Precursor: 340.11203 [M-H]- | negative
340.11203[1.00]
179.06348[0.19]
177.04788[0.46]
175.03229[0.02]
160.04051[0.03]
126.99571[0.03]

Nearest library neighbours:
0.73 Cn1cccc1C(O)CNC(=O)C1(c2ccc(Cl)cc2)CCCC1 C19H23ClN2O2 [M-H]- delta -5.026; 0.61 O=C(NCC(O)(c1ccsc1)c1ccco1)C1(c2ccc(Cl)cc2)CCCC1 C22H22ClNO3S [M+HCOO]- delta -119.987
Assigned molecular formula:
C20H20ClNO2
Molecular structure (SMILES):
CC(=O)c1cccc(NC(=O)C2(c3ccc(Cl)cc3)CCCC2)c1
MS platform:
Orbitrap ID-X
CE:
NCE 20
